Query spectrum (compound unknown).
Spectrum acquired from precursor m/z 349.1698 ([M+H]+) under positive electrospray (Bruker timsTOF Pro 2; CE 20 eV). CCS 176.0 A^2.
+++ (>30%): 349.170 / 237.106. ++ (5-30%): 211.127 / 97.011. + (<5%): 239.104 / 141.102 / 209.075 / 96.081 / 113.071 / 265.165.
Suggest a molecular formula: C17H24N4O2S. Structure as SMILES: Cc1cc(CNC(=O)NCC2CCCN(Cc3cccs3)C2)no1.
